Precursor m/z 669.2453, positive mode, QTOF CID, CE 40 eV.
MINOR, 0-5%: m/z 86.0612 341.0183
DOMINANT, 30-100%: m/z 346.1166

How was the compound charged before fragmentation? [2M+Na]+
Monoisotopic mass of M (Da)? 323.1270
Annotate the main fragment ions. 346.1166 C18H17N3NaO3+
What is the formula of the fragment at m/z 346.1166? C18H17N3NaO3+
Formula: C18H17N3O3
Proposed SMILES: O=C(Cc1ccc2ccccc2c1)N1CCOCC1c1ncon1
Which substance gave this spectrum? 2-(naphthalen-2-yl)-1-[3-(1,2,4-oxadiazol-3-yl)morpholin-4-yl]ethan-1-one
